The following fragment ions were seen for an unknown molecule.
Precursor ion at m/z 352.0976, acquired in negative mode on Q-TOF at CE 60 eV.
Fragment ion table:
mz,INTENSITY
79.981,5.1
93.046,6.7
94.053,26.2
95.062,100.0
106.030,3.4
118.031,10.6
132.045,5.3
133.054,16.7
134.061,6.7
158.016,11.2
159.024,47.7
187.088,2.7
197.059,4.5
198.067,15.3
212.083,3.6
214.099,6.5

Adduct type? [M-H]-
Formula: C15H19N3O5S
Please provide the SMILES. COc1ccc(CCC(=O)O)cc1NS(=O)(=O)c1cnn(C)c1C
